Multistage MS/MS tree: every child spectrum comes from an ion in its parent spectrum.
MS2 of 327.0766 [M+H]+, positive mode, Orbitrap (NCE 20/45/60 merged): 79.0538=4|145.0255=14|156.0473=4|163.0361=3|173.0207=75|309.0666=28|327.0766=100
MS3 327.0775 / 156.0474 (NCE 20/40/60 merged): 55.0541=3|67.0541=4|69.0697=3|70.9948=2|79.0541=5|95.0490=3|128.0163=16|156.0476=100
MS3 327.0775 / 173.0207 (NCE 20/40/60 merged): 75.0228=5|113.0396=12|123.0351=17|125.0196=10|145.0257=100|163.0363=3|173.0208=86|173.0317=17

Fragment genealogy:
C15H14F3N2OS+, minus C7H10N2S gives C8H4F3O+
Formula: C15H13F3N2OS
Smiles: c1cc(C(=O)Nc2nc3c(s2)CCCC3)cc(C(F)(F)F)c1
